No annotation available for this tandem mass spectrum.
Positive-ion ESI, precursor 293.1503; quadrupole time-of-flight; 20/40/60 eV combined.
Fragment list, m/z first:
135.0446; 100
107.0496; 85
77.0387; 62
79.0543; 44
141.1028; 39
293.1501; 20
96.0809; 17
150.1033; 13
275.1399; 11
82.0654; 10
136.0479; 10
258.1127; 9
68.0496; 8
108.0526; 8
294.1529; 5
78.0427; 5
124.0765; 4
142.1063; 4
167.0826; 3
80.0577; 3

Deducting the [M+H]+ adduct from the precursor gives 293.1503 - 1.0073 = 292.1430 Da.
Got 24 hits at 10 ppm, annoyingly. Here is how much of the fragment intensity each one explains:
C8H20N8O2S +0.1 ppm, 72%
C15H20N2O4 +2.5 ppm, 95%
C9H21N6O3P +6.0 ppm, 75%
C15H21ClN4 -8.4 ppm, 77%
m/z 141.1028: C7H13N2O+ (C15H20N2O4); unassigned (C15H21ClN4).
The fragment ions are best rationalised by C15H20N2O4 (delta +2.5 ppm, RDBE 7).
Annotated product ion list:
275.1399 C15H19N2O3+, loss of water (H2O)
258.1127 C15H16NO3+, loss of H5NO
141.1028 C7H13N2O+, loss of C8H8O3
135.0446 C8H7O2+, loss of C7H14N2O2
107.0496 C7H7O+, loss of C8H14N2O3
96.0809 C6H10N+, loss of C9H11NO4
82.0654 C5H8N+, loss of C10H13NO4
79.0543 C6H7+, loss of C9H14N2O4
77.0387 C6H5+, loss of C9H16N2O4
Substructures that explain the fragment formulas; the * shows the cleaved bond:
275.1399 *C1(CC(N)=O)CCCN(C(=O)c2ccoc2C2CC2)C1
258.1127 *C(=O)CC1(*)CCCN(C(=O)c2ccoc2C2CC2)C1
141.1028 *N1CCCC(*)(CC(N)=O)C1
135.0446 *C(=O)c1ccoc1C1CC1
Spectrum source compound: NC(=O)CC1(O)CCCN(C(=O)c2ccoc2C2CC2)C1, C15H20N2O4.
